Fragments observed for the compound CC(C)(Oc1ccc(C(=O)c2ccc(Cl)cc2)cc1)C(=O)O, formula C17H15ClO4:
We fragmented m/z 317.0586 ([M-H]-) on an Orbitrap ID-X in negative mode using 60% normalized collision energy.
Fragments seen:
231.0212  100 <C13H8ClO2-> / 203.0266  2 <C12H8ClO-> / 195.0448  6 <C13H7O2-> / 167.0499  5 <C12H7O-> / 91.0187  6 <C6H3O->
